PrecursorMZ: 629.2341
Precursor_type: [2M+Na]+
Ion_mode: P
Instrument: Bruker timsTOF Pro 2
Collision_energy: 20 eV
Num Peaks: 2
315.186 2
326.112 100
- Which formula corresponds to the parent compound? C15H17N3O4
- double_bond_equivalents: 9
